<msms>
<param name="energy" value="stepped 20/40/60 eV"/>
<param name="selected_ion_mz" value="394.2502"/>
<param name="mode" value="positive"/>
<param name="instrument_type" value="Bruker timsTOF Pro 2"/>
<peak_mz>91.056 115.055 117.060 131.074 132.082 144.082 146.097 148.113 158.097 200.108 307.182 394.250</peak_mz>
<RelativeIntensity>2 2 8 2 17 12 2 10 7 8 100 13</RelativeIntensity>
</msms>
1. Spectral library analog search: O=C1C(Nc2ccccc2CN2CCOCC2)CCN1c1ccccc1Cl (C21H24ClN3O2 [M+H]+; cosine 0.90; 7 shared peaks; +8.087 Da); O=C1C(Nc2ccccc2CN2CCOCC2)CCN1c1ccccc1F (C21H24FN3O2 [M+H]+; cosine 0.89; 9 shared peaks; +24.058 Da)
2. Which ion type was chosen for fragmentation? [M+H]+
3. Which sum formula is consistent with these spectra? C24H31N3O2
4. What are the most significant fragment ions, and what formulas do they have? 307.182 C20H23N2O+, 144.082 C10H10N+, 132.082 C9H10N+
5. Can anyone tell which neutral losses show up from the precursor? C4H9NO (morpholine) to 307.182
6. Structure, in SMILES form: Cc1cc(C)c(N2CCC(Nc3ccccc3CN3CCOCC3)C2=O)c(C)c1
